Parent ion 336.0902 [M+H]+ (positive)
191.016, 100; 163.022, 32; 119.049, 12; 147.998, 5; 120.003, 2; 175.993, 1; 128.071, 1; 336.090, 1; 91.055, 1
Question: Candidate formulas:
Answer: C16H17NO5S (+0.5 ppm), C12H16F2N3O4P (-5.1 ppm), C9H22NO8PS (+7.6 ppm); 78 CHNOPSFCl formulas within 10 ppm
Question: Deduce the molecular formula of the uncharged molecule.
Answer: C16H17NO5S
Question: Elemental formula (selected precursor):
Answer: C16H18NO5S+
Question: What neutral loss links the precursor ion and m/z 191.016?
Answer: C6H11NO3
Question: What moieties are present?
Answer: carboxylic acid, amide, methoxy, benzene ring, morpholine, thiophene
Question: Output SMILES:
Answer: COc1ccc2cc(C(=O)N3CCOCC3CC(=O)O)sc2c1
Question: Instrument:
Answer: Bruker timsTOF Pro 2
Question: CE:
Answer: stepped 20/40/60 eV
Question: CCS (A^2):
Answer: 174.8
